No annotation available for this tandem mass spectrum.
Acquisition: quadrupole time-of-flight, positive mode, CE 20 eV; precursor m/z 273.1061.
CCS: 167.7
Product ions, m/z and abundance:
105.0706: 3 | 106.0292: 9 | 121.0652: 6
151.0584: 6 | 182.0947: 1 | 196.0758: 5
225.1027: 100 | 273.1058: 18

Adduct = [M+H]+
Formula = C15H16N2OS
Smiles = c1cnccc1C(=O)NCc1cccc(CSC)c1
